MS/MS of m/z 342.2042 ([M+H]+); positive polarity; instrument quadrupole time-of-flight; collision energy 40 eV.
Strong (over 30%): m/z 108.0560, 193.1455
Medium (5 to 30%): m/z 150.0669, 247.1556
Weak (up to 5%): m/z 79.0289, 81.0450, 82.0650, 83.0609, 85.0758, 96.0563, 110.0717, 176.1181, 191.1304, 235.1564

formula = C17H23N7O
name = 3-[(pyrimidin-2-yl)amino]-1-(4-{5H,6H,7H-pyrrolo[2,1-c][1,2,4]triazol-3-yl}piperidin-1-yl)propan-1-one
smiles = C1CCn2c1nnc2C1CCN(C(=O)CCNc2ncccn2)CC1
